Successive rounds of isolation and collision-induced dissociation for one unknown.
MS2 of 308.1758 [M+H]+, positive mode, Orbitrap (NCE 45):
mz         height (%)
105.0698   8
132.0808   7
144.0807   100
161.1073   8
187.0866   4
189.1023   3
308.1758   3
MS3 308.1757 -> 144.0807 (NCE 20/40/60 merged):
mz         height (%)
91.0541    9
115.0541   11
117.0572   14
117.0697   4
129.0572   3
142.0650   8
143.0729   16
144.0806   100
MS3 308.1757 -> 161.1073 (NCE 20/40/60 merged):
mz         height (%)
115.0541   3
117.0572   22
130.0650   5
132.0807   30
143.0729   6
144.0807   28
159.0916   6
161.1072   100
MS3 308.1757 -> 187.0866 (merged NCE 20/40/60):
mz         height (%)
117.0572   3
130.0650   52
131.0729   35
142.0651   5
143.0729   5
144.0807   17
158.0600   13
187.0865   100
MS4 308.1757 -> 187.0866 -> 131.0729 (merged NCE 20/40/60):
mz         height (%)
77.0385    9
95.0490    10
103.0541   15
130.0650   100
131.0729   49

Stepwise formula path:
C19H22N3O+ -(C9H12N2O)-> C10H10N+
C19H22N3O+ -(C9H9NO)-> C10H13N2+
C19H22N3O+ -(C8H11N)-> C11H11N2O+ -(C2H2NO)-> C9H9N+
What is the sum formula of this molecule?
C19H21N3O
Can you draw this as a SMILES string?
CC(NC(=O)N1CCC2Cc3ncccc3C21)c1ccccc1
